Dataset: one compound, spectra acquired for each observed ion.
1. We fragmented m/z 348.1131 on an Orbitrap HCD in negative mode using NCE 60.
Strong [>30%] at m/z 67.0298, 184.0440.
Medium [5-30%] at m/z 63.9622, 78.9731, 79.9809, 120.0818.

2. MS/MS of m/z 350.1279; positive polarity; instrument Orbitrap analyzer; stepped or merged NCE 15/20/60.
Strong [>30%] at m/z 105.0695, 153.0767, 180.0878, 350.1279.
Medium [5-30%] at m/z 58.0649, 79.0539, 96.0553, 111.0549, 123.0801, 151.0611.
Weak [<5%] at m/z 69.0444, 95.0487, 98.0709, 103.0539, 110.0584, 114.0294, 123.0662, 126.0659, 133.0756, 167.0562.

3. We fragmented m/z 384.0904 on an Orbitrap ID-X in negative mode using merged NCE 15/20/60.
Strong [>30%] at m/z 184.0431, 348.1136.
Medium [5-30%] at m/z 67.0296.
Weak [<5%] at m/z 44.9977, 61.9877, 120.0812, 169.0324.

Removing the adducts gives 349.1204 from 348.1131 as [M-H]-; 349.1206 from 350.1279 as [M+H]+; 349.1210 from 384.0904 as [M+Cl]-.
{"formula": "C15H19N5O3S", "fragments": "from the [M+Cl]- precursor, 348.1136 C15H18N5O3S-", "smiles": "Cc1ccc(S(=O)(=O)NCc2nnc3n2CCN(C)C3=O)c(C)c1"}
